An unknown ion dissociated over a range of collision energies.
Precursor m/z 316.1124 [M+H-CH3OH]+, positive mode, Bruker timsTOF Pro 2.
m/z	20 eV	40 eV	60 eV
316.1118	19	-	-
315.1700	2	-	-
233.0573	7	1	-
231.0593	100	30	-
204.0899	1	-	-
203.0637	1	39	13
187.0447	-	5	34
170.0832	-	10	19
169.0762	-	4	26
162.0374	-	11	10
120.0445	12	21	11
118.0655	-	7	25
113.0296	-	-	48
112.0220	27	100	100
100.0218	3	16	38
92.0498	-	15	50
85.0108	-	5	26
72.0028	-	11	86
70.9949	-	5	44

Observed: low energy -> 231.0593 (C12H11N2OS+) base peak; high energy -> 112.0220 (C5H6NS+) base peak.
{"fragments": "231.0593 C12H11N2OS+; 203.0637 C11H11N2S+; 187.0447 C11H9NS+; 170.0832 C11H10N2+; 169.0762 C11H9N2+; 120.0445 C7H6NO+; 118.0655 C8H8N+; 113.0296 C5H7NS+", "formula": "C17H21N3O3S", "smiles": "COC1CN(C(=O)c2cccc(NCc3nc(C)cs3)c2)CCO1"}
